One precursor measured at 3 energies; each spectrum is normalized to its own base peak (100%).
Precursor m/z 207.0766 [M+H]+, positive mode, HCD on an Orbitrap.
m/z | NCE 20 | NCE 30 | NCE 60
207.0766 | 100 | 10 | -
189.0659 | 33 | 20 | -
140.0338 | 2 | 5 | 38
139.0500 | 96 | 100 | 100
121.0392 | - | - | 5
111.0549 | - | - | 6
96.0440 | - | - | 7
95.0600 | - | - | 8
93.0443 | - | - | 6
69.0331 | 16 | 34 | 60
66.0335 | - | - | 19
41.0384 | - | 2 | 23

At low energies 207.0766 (C10H11N2O3+) dominates the spectrum; 139.0500 (C6H7N2O2+) does so at high energies.
{"fragments": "189.0659 C10H9N2O2+, 139.0500 C6H7N2O2+, 69.0331 C4H5O+, 66.0335 C4H4N+, 41.0384 C3H5+", "formula": "C10H10N2O3", "smiles": "O=C(O)c1ccnc(NC(=O)C2CC2)c1"}
